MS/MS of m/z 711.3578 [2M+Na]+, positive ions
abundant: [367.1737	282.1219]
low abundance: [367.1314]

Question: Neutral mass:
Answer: 344.1848
Question: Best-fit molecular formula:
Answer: C18H24N4O3
Question: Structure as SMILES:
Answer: O=c1[nH]cc(CN2CCOCC2)cc1-c1noc(C2CCCCC2)n1
Question: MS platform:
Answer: Bruker timsTOF Pro 2
Question: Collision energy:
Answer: 60 eV
Question: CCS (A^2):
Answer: 290.7
